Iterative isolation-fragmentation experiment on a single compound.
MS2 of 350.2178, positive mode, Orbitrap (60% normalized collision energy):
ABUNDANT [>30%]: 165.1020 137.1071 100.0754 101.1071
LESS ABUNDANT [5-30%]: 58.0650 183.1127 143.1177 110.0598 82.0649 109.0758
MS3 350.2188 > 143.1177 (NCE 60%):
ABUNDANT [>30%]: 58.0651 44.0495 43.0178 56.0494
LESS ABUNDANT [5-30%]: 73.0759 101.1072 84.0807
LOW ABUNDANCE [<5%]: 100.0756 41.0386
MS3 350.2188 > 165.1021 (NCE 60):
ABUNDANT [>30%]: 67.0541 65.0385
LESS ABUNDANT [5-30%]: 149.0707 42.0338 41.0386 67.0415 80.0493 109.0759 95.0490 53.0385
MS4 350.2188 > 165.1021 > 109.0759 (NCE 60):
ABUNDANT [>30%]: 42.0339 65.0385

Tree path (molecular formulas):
C17H28N5O3+ -(C10H13N3O2)-> C7H15N2O+
C17H28N5O3+ -(C8H15N3O2)-> C9H13N2O+ -(C3H4O)-> C6H9N2+
- Which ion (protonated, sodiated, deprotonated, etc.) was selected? [M+H]+
- Formula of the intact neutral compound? C17H27N5O3
- Structure, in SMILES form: CC(=O)N1CCCN(C(=O)NCc2c(CC)c(CC)n[nH]c2=O)CC1
